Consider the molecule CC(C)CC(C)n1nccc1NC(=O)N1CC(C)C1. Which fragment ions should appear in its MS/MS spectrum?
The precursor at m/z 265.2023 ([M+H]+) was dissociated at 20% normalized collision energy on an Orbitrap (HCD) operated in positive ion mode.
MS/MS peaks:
**large, above 30% of base peak** 72.0804 181.1084
**medium, 5-30%** 110.0346 166.0974 194.1288 237.1713 265.2027
**small, below 5%** 149.1071 166.1338 223.1554
